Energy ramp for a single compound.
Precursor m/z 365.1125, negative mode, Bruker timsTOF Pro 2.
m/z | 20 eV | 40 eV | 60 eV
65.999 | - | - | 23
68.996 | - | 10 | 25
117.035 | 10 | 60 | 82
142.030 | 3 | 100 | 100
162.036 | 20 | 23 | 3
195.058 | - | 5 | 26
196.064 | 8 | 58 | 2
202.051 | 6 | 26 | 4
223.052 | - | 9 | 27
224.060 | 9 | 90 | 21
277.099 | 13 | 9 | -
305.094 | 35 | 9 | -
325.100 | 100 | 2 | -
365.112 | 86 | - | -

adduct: [M-H]-
fragments: 325.100 C18H14FN2O3-, 305.094 C18H13N2O3-, 202.051 C11H8NO3-, 196.064 C12H8N2O-, 162.036 C9H5FNO-, 117.035 C8H5O-, 68.996 CF3-
formula: C18H17F3N2O3
smiles: O=C(NC(c1ccccc1)C(F)(F)F)C1CC(=O)N(Cc2ccco2)C1
